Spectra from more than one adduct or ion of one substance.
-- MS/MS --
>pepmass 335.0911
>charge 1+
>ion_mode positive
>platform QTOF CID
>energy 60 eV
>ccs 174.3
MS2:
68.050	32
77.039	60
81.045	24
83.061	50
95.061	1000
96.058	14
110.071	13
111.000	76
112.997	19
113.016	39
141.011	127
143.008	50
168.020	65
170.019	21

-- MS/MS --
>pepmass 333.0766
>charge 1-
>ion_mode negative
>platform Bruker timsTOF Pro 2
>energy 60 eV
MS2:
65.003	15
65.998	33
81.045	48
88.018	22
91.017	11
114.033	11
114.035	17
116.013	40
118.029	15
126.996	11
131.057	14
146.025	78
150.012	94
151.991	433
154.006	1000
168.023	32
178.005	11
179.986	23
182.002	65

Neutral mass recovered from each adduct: 334.0838 from 335.0911 as [M+H]+; 334.0839 from 333.0766 as [M-H]-.
1. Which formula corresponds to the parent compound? C15H15ClN4O3
2. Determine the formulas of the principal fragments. from the [M+H]+ precursor, 168.020 C8H7ClNO+; 141.011 C7H6ClO+; 111.000 C6H4Cl+; 95.061 C5H7N2+; 77.039 C6H5+
3. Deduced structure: Cn1nccc1CNC(=O)CN1C(=O)COc2ccc(Cl)cc21
